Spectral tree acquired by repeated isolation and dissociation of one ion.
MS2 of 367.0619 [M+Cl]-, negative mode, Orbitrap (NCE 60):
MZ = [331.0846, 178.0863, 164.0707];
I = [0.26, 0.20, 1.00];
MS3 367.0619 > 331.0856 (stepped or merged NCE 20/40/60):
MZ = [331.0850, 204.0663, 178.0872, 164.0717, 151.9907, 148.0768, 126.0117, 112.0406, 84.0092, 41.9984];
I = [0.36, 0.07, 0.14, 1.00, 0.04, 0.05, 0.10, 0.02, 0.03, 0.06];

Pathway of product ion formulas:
C17H17Cl2N2O3- -(ClH)-> C17H16ClN2O3-
Identify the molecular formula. C17H17ClN2O3. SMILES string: C(=O)(CN1C(=O)C2C3CCC(C3)C2C1=O)Nc1cccc(Cl)c1.
